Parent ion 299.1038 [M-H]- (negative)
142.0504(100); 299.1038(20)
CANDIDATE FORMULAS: C16H16N2O4 (+0.2 ppm), C8H18ClFN6O3 (-0.7 ppm), C13H20ClF3O2 (+2.3 ppm), C11H19F3N2O2S (-2.9 ppm); 20 CHNOPSFCl formulas within 5 ppm
FORMULA: C16H16N2O4
SMILES: C1(C(=O)O)CCC1C(=O)NCc1c[nH]c(=O)c2ccccc12
INSTRUMENT: Orbitrap ID-X
COLLISION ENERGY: 15% (normalized)
